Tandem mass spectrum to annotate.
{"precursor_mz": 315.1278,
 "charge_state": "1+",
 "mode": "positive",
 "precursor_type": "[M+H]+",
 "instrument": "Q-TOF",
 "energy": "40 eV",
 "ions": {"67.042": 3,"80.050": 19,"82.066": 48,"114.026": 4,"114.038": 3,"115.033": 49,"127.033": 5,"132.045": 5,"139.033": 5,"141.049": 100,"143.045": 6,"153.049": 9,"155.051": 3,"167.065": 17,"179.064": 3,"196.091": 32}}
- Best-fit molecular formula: C16H18N4OS
- Structure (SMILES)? Cc1csc(N2CCN(Cc3nc4ccccc4o3)CC2)n1
- What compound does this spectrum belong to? 2-{[4-(4-methyl-1,3-thiazol-2-yl)piperazin-1-yl]methyl}-1,3-benzoxazole
